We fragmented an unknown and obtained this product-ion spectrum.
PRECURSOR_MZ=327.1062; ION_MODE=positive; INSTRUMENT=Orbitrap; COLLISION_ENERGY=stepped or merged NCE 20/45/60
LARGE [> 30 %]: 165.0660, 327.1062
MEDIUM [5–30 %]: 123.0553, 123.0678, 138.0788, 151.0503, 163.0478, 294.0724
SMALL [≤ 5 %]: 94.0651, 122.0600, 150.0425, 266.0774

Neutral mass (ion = [M+H]+): 327.1062 - 1.0073 = 326.0989 Da.
Taking C14H13F3N4O2 from the 34 candidates at 5 ppm (-0.4 ppm error, RDBE 9).
Candidate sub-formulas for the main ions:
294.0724 C13H9F3N4O+, loss of CH5O
165.0660 C8H9N2O2+, loss of C6H5F3N2
163.0478 C6H6F3N2+, loss of C8H8N2O2
151.0503 C7H7N2O2+, loss of C7H7F3N2
138.0788 C7H10N2O+, loss of C7H4F3N2O
123.0553 C6H7N2O+, loss of C8H7F3N2O
Substructures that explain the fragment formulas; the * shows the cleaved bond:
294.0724 *c1cc(CNC(=O)c2cc(C(F)(F)F)nc(C)n2)ccn1
165.0660 *C(=O)NCc1ccnc(OC)c1
163.0478 *c1cc(C(F)(F)F)nc(C)n1
151.0503 *Oc1cc(CNC(*)=O)ccn1
This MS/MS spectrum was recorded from C(F)(F)(F)c1cc(C(=O)NCc2ccnc(OC)c2)nc(C)n1, which has the formula C14H13F3N4O2.
